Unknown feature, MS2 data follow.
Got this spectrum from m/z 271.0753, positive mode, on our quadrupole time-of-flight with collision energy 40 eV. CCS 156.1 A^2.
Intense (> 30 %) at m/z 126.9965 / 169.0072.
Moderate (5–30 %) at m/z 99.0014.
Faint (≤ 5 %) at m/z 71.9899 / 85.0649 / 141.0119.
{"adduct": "[M+H]+", "formula": "C11H14N2O4S", "name": "(3-methyloxetan-3-yl)methyl 2-acetamido-1,3-thiazole-4-carboxylate", "smiles": "CC(=O)Nc1nc(C(=O)OCC2(C)COC2)cs1"}
